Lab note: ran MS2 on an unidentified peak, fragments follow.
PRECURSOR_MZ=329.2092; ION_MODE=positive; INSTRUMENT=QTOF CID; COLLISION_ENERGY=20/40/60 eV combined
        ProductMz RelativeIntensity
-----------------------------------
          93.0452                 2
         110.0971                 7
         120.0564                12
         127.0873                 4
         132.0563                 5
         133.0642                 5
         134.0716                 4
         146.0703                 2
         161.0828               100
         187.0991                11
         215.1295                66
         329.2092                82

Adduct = [M+H]+
Formula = C17H24N6O
Smiles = C1CN(c2nccn3nc(C)cc23)CCC1N1CCCC1C(N)=O
